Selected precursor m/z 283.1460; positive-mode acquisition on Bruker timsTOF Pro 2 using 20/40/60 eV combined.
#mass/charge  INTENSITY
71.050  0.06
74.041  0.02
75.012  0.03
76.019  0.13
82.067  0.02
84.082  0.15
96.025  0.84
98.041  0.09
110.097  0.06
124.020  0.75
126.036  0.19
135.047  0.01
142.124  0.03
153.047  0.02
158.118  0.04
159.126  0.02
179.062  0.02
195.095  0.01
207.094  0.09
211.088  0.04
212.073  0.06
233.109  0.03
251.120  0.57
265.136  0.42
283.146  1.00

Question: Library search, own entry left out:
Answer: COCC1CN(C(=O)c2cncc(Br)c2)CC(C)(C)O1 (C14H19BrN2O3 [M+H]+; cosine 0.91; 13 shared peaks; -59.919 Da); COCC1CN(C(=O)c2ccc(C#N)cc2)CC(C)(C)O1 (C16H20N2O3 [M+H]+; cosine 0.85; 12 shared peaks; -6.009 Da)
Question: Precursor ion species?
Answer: [M+H]+
Question: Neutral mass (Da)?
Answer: 282.1380
Question: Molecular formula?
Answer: C14H19FN2O3
Question: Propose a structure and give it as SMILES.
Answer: COCC1CN(C(=O)c2cncc(F)c2)CC(C)(C)O1
